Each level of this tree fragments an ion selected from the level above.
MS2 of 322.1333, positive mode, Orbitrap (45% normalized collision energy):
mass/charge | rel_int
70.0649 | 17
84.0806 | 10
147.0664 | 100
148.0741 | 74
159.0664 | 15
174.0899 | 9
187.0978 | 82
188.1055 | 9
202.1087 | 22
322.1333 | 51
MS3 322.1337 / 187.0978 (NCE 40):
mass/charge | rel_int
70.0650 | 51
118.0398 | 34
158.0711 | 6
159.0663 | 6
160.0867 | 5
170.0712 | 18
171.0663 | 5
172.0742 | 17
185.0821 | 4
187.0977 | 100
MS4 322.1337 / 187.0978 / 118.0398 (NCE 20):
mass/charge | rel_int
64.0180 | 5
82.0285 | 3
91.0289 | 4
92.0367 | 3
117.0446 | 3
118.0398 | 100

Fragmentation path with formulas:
C14H20N5O2S+, minus C4H9NO2S gives C10H11N4+, minus C4H7N gives C6H4N3+
What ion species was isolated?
[M+H]+
Which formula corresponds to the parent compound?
C14H19N5O2S
Best-matching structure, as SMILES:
C1(S(=O)(=O)N(C)C2CCN(c3ncnc4[nH]ccc34)C2)CC1
